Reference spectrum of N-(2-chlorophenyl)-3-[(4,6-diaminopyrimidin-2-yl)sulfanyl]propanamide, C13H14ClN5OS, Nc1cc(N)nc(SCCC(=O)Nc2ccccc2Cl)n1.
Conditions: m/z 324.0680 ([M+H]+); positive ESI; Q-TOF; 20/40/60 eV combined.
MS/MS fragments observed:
{"Mz": [67.0296,84.0562,109.0513,126.0112,143.0393,182.0373,197.0499], "h": [6,5,7,6,100,5,7]}
Ion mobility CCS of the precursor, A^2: 172.3
